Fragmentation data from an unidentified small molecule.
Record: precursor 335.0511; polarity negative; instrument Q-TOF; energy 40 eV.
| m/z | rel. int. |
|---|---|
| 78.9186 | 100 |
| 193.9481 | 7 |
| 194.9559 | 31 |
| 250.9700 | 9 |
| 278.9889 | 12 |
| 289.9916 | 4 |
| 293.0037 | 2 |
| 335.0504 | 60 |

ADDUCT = [M-H]-
NEUTRAL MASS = 336.0586
FORMULA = C14H17BrN4O
GROUPS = amide, primary amine, benzene ring, imidazole, aryl bromide
SMILES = CN(C(=O)c1cc(Br)cc2[nH]cnc12)C(CN)C1CC1
